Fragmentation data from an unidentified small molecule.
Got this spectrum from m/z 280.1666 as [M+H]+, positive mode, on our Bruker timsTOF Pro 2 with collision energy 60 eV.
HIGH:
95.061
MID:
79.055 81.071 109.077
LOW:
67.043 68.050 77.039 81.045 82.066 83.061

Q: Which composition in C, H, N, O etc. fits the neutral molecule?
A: C14H21N3O3
Q: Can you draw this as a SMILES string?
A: Cn1ccc(CCC(=O)NC2CCC(C(=O)O)CC2)n1
